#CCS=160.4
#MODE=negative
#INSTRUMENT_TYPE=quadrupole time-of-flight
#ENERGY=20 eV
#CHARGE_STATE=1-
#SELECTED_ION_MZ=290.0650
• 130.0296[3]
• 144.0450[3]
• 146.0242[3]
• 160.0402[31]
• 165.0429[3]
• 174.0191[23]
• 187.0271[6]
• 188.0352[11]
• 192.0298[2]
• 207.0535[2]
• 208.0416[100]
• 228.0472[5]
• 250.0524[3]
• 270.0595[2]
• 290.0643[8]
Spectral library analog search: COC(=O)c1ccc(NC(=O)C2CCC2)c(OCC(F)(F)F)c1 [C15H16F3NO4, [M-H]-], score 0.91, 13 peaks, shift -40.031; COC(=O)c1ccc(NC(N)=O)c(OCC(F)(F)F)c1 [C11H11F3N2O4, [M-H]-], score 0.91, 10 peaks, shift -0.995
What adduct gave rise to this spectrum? [M-H]-
Molecule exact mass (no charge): 291.0718
Proposed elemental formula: C12H12F3NO4
The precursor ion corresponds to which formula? C12H11F3NO4-
Molecular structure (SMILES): COC(=O)c1ccc(NC(C)=O)c(OCC(F)(F)F)c1
